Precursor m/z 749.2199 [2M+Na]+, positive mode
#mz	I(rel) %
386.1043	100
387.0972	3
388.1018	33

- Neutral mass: 363.1150
- Best-fit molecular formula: C18H19ClFN3O2
- Fragment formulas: 386.1043 C18H19ClFN3NaO2+
- Rings/DBs: 10
- Which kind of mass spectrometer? Bruker timsTOF Pro 2
- Which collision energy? 20 eV
- CCS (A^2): 265.0
